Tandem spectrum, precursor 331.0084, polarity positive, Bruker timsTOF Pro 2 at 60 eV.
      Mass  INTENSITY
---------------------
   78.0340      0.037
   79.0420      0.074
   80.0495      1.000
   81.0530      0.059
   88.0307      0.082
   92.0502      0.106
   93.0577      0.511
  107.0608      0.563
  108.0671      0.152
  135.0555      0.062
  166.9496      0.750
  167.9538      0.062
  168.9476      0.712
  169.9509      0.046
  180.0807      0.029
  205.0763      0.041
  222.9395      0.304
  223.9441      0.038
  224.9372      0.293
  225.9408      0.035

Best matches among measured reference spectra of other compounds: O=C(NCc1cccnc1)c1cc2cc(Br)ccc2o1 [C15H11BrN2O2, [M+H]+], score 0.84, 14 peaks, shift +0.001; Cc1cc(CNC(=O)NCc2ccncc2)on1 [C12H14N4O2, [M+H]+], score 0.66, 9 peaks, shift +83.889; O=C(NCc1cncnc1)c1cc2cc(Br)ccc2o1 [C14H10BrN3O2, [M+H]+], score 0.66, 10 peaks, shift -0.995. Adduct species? [M+H]+. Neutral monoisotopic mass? 330.0004. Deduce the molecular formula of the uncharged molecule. C15H11BrN2O2. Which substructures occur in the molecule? amide, benzene ring, pyridine, furan, aryl bromide. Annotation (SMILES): C(=O)(NCc1ccncc1)c1cc2cc(Br)ccc2o1.
